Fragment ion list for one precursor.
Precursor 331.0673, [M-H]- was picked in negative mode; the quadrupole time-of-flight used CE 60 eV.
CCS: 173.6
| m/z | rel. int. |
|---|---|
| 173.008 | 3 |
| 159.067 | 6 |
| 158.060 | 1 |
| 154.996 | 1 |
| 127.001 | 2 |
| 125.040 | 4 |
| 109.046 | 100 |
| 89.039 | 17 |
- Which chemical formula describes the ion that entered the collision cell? C15H12FN4O2S-
- Interpreted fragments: 159.067 C8H7N4-; 109.046 C7H6F-; 89.039 C7H5-
- Formula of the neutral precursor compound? C15H13FN4O2S
- How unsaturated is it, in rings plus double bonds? 11
- functional_groups: aniline nitrogen; sulfonamide; benzene ring; pyridine; pyrazole; aryl fluoride
- Translate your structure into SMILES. Cc1ccc(F)cc1S(=O)(=O)Nc1cc(-c2cccnc2)n[nH]1
